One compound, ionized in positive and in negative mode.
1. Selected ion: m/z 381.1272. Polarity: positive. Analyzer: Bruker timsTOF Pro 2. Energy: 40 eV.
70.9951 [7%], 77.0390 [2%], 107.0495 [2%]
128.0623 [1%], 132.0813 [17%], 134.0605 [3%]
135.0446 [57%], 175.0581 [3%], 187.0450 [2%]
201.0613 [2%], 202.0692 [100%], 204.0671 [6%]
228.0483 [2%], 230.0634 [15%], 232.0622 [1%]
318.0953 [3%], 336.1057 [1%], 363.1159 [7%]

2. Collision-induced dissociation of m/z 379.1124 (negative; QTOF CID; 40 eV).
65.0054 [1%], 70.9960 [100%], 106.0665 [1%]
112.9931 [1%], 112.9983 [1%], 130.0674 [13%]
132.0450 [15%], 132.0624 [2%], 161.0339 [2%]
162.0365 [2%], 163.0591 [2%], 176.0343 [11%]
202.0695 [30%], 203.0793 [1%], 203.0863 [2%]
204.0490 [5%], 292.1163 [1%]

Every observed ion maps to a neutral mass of 380.1199 from 381.1272 as [M+H]+; 380.1197 from 379.1124 as [M-H]-.
formula	C21H20N2O3S
fragments	from the [M-H]- precursor, 202.0695 C12H12NS-; 176.0343 C9H6NO3-; 132.0450 C8H6NO-; 130.0674 C9H8N-
smiles	Cc1ccc(-c2nc(CC(=O)NCc3cccc(C(=O)O)c3)cs2)c(C)c1
